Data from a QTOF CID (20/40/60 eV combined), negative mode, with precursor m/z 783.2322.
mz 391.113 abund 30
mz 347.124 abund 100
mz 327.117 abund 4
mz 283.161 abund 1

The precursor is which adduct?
[2M-H]-
Formula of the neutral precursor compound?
C19H21FN2O4S
What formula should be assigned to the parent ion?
C38H41F2N4O8S2-
